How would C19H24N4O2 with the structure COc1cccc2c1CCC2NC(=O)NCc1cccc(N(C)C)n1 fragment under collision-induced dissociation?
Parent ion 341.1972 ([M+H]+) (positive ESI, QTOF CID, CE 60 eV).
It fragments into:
strong (>30%): 94.0657 [C6H8N+] 91.0548 [C7H7+] 135.0925 [C8H11N2+] 106.0657 [C7H8N+] 147.0811 [C10H11O+] 115.0550 [C9H7+]
medium (5-30%): 120.0688 [C7H8N2+] 132.0575 [C7H6N3+] 117.0705 [C9H9+] 107.0497 [C7H7O+] 77.0389 [C6H5+] 131.0501 [C9H7O+] 92.0495 [C6H6N+] 104.0626 [C8H8+] 79.0544 [C6H7+] 119.0861 [C9H11+]
